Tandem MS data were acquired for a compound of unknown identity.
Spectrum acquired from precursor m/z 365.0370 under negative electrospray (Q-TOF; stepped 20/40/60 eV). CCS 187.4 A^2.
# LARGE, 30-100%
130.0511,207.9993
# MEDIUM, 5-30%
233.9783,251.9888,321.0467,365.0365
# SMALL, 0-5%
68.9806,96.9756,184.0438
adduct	[M-H]-
formula	C16H15ClN2O4S
name	4-{2-[2-(2-chlorophenyl)-1,3-thiazol-4-yl]acetyl}morpholine-3-carboxylic acid
smiles	O=C(O)C1COCCN1C(=O)Cc1csc(-c2ccccc2Cl)n1
